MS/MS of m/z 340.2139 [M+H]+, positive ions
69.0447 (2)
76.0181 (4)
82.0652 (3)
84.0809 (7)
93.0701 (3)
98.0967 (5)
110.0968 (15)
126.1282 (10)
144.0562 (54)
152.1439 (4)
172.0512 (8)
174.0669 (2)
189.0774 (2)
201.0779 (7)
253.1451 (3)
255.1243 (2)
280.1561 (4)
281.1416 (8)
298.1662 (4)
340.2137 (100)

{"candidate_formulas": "C19H25N5O (+2.1 ppm), C11H29N7O3S (+4.0 ppm), C16H31F2NO2S (+6.7 ppm); 21 CHNOPSFCl formulas within 10 ppm", "formula": "C19H25N5O", "fragments": "281.1416 C16H17N4O+; 172.0512 C9H6N3O+; 144.0562 C8H6N3+; 126.1282 C8H16N+; 110.0968 C7H12N+", "smiles": "CC(C)N1C2CCC1CN(C(=O)c1cc(-n3cccn3)ccn1)CC2", "name": "9-(propan-2-yl)-3-[4-(1H-pyrazol-1-yl)pyridine-2-carbonyl]-3,9-diazabicyclo[4.2.1]nonane", "instrument": "Bruker timsTOF Pro 2", "collision_energy": "stepped 20/40/60 eV", "ccs": "179.9"}
